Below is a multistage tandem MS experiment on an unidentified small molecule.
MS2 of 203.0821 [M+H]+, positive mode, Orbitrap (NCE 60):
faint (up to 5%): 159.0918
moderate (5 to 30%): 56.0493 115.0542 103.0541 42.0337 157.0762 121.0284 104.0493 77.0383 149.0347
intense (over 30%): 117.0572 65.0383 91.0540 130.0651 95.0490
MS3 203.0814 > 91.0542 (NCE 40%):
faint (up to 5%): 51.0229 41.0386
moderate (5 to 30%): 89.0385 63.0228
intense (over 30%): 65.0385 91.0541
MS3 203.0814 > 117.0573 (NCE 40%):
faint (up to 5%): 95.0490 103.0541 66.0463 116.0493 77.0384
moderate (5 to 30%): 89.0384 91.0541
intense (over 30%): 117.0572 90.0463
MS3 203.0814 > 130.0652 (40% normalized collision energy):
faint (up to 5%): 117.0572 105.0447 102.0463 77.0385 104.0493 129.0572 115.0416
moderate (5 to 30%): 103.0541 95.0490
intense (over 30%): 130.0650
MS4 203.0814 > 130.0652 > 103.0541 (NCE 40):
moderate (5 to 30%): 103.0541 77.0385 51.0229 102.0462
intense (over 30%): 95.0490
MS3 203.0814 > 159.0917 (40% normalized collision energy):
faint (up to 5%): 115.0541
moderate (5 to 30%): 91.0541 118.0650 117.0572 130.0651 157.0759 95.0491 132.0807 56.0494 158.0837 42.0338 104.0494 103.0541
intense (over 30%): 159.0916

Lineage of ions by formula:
C11H11N2O2+ -(CO2)-> C10H11N2+
1. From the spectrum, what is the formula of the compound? C11H10N2O2
2. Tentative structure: Cc1cnn(-c2ccc(C(=O)O)cc2)c1
